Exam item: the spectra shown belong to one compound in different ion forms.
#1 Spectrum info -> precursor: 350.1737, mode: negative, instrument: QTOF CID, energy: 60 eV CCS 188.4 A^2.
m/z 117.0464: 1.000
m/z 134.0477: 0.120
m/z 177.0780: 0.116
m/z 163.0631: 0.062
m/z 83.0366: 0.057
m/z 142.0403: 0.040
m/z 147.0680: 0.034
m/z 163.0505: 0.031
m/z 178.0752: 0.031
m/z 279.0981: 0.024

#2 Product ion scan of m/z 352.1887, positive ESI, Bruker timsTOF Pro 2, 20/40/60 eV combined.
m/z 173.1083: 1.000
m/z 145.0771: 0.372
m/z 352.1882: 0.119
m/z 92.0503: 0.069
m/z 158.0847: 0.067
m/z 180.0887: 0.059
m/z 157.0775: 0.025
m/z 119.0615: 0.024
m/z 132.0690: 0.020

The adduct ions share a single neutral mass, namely 351.1810 from 350.1737 as [M-H]-, 351.1814 from 352.1887 as [M+H]+.
FORMULA	C18H21N7O
FRAGMENTS	from the [M+H]+ precursor, 180.0887 C7H10N5O+; 173.1083 C11H13N2+; 158.0847 C10H10N2+; 145.0771 C9H9N2+
SMILES	CCn1c(C(C)Nc2cc(COC)nc3ncnn23)nc2ccccc21
